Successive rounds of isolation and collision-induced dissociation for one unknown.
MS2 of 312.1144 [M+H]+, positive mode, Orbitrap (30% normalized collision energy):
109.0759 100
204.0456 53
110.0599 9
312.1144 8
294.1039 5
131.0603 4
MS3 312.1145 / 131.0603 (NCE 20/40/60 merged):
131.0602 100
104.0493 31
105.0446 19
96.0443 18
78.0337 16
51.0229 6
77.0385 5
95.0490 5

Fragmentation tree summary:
C17H15FN3O2+, minus C9H8FNO2 gives C8H7N2+
{"formula": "C17H14FN3O2", "smiles": "O=C(Cc1cc(-c2ccccc2F)on1)NCc1ccccn1"}
